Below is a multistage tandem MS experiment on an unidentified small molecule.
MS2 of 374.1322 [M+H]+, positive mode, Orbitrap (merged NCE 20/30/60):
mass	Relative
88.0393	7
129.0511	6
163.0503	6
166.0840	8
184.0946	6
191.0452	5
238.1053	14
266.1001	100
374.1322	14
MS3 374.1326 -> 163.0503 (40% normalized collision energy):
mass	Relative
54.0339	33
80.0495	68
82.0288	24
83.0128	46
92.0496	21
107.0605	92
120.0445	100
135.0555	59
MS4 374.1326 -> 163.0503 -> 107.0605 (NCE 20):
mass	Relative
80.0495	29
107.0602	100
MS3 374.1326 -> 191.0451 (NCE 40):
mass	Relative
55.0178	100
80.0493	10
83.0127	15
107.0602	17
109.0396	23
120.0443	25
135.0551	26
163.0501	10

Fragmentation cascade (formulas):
C16H19F3N3O4+ -(C8H12F3NO2)-> C8H7N2O2+ -(C2O2)-> C6H7N2+
C16H19F3N3O4+ -(C7H12F3NO)-> C9H7N2O3+
Formula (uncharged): C16H18F3N3O4. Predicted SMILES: O=C(CCc1nc(-c2ccoc2)no1)N1CCCC(O)(C(F)(F)F)CC1.
